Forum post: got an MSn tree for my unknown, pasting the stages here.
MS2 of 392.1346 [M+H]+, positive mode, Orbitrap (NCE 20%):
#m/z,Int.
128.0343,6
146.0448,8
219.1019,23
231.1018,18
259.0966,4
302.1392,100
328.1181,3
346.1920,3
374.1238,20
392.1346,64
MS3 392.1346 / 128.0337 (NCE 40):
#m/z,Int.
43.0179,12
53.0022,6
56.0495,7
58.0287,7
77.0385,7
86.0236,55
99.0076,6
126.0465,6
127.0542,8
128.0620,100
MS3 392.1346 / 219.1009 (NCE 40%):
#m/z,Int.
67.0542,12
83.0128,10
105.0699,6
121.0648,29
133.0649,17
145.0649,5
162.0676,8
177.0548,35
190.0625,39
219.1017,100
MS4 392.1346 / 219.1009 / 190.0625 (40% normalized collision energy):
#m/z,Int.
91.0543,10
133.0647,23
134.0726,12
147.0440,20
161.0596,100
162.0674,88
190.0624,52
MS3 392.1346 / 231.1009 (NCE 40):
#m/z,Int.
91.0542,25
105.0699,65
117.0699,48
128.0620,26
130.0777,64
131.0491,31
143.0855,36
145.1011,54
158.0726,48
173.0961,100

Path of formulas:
C19H22NO8+, minus C14H16O5 gives C5H6NO3+
C19H22NO8+, minus C6H7NO5 gives C13H15O3+, minus C2H5 gives C11H10O3+
C19H22NO8+, minus C5H7NO5 gives C14H15O3+
Elemental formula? C19H21NO8
Canonical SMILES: OC(=O)C(CC(=O)O)NC(=O)COc1ccc2c(CCC)cc(=O)oc2c1C
Name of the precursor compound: EiM07-16913
